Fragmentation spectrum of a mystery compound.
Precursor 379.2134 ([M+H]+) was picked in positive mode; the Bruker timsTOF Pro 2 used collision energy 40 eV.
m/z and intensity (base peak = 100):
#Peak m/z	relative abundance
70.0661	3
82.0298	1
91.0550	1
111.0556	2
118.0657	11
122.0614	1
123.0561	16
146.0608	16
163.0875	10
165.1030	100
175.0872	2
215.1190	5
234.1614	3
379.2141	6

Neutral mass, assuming [M+H]+: 379.2134 - 1.0073 = 378.2061 Da.
Accurate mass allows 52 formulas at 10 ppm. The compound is C22H26N4O2 (+1.4 ppm, 12 rings plus double bonds).
Annotated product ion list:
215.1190 C13H15N2O+, loss of C9H12N2O
165.1030 C9H13N2O+, loss of C13H14N2O
163.0875 C9H11N2O+, loss of C13H16N2O
146.0608 C9H8NO+, loss of C13H19N3O
123.0561 C6H7N2O+, loss of C16H20N2O
118.0657 C8H8N+, loss of C14H19N3O2
Structural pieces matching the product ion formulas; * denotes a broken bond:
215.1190 *C1CCN(C(=O)C2CC2c2cccnc2)C1
165.1030 *Oc1cccnc1N1CCCC1
163.0875 *Oc1cccnc1N1CCCC1
146.0608 *C(=O)C1CC1c1cccnc1
The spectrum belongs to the C22H26N4O2 compound O=C(C1CC1c1cccnc1)N1CCC(Oc2cccnc2N2CCCC2)C1.
